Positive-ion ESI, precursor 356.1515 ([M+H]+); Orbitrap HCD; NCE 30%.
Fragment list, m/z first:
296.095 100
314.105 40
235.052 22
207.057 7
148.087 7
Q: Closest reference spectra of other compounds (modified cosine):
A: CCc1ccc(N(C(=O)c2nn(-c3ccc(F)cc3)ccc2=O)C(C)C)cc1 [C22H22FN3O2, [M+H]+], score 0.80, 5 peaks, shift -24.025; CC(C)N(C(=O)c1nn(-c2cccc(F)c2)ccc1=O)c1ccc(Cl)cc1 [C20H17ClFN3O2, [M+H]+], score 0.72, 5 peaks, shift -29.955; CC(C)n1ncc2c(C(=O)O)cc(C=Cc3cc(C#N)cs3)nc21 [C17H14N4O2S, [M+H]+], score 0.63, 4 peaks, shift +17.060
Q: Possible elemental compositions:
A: C18H18FN5O2 (-0.6 ppm), C10H22FN7O4S (+1.2 ppm), C13H19ClFN9 (+1.8 ppm), C12H24Cl2FN7 (-3.4 ppm); 28 CHNOPSFCl formulas within 5 ppm
Q: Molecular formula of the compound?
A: C18H18FN5O2
Q: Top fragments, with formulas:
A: 314.105 C15H13FN5O2+, 296.095 C15H11FN5O+, 148.087 C8H10N3+
Q: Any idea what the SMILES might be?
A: CC(C)N(C(=O)c1nn(-c2ccc(F)cc2)ccc1=O)c1cnn(C)c1
